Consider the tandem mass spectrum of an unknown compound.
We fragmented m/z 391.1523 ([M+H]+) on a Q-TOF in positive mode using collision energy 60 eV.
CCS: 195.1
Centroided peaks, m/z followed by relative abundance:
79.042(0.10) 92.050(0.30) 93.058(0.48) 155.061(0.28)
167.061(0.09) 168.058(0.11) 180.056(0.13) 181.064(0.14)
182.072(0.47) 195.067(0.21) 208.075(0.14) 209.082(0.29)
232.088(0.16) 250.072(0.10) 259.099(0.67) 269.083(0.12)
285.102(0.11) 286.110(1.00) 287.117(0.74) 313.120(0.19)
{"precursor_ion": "C20H19N6O3+", "formula": "C20H18N6O3", "smiles": "O=C(NOCCO)c1cc(-c2cccnc2)nc2c1cnn2Cc1cccnc1"}
